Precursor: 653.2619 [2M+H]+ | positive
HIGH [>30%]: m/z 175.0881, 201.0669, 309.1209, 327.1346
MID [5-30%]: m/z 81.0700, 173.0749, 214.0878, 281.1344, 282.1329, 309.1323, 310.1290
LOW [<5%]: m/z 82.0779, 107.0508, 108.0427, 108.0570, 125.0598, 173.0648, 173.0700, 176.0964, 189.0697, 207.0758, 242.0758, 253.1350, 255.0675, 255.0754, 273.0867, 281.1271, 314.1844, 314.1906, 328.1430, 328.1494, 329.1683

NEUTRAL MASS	326.1267
FORMULA	C18H18N2O4
FRAGMENTS	327.1346 C18H19N2O4+; 214.0878 C13H12NO2+; 201.0669 C11H9N2O2+; 175.0881 C10H11N2O+; 107.0508 C7H7O+; 81.0700 C6H9+
SMILES	O=C(O)C1CC=CCC1C(=O)Nc1ccc2oc(C3CC3)nc2c1
INSTRUMENT	Bruker timsTOF Pro 2
COLLISION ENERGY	60 eV
CCS	245.5
